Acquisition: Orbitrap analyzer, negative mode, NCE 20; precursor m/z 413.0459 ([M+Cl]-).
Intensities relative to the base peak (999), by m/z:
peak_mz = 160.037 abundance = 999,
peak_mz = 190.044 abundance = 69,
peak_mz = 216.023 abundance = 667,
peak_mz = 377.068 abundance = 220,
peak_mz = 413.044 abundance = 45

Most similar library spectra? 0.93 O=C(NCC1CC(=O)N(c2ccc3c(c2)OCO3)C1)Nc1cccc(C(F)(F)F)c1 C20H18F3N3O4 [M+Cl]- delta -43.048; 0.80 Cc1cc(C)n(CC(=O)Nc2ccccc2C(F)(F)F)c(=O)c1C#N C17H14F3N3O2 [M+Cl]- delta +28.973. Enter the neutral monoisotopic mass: 378.0762. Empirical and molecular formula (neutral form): C17H13F3N4OS. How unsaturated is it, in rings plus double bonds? 12. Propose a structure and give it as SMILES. O=C(NCc1nccnc1-c1ccsc1)Nc1ccc(C(F)(F)F)cc1.
